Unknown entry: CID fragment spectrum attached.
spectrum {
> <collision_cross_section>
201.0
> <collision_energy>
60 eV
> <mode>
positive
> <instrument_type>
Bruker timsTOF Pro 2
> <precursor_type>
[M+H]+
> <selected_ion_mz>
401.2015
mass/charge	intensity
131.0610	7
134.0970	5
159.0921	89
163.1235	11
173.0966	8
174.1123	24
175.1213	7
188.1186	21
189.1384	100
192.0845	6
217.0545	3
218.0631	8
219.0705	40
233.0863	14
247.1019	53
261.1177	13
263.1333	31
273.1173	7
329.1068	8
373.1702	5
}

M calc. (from [M+H]+): 401.2015 - 1.0073 = 400.1942 Da
Taking C21H28N4O2S from the 95 candidates at 10 ppm (+2.3 ppm error, RDBE 10).
Which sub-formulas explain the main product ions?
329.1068 C16H17N4O2S+, loss of C5H12
263.1333 C13H19N4S+, loss of C8H10O2
261.1177 C13H17N4S+, loss of C8H12O2
247.1019 C12H15N4S+, loss of C9H14O2
233.0863 C11H13N4S+, loss of C10H16O2
Fragment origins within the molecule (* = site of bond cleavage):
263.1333 *Sc1nnc(-c2ccc(N(CC)CC)cc2)n1C
261.1177 *Sc1nnc(-c2ccc(N(CC)CC)cc2)n1C
The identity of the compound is CCN(CC)c1ccc(-c2nnc(SCC3CC4(CCC4)C(=O)O3)n2C)cc1, formula C21H28N4O2S.
WARNING: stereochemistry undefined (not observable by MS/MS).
